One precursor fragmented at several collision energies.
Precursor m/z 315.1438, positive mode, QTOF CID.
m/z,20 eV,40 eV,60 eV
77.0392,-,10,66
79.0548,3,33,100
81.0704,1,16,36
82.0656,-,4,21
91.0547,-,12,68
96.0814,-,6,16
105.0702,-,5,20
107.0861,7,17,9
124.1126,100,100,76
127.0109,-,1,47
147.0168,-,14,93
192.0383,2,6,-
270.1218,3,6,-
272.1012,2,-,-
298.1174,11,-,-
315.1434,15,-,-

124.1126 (C8H14N+) is most intense at low collision energy but is overtaken by 79.0548 (C6H7+) at high collision energy.
adduct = [M+H]+
fragments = 298.1174 C14H15F3N3O+; 147.0168 C5H2F3N2+; 124.1126 C8H14N+; 105.0702 C8H9+; 96.0814 C6H10N+; 91.0547 C7H7+; 82.0656 C5H8N+; 81.0704 C6H9+
formula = C14H17F3N4O
smiles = NC1CC12CCC(NC(=O)c1cc(C(F)(F)F)ncn1)CC2
